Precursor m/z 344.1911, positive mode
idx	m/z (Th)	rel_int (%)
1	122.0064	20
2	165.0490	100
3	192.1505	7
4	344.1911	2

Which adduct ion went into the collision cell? [M+H]+. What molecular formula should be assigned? C18H25N5S. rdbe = 9. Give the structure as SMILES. CN(Cc1ccc(C#N)s1)CC1CCCN(C)C1c1cnn(C)c1. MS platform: Bruker timsTOF Pro 2. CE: 20 eV. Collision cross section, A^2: 184.7.
